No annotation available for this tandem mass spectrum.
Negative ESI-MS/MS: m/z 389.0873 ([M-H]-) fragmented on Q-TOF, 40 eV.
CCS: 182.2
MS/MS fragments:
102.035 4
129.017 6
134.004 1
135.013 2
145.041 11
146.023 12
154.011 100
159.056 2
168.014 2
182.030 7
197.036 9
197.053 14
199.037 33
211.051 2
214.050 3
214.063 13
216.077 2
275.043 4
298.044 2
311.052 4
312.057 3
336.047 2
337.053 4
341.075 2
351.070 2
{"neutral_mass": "390.0940", "precursor_ion": "C18H12F3N4O3-", "fragments": "197.053 C9H7F2N2O-, 154.011 C7H2F2NO-, 146.023 C6H3F3N-", "formula": "C18H13F3N4O3", "rdbe": "13", "groups": "amide; benzene ring; aryl fluoride", "smiles": "CN(CC(=O)Nc1ccc(F)c(F)c1F)C(=O)c1n[nH]c(=O)c2ccccc12"}
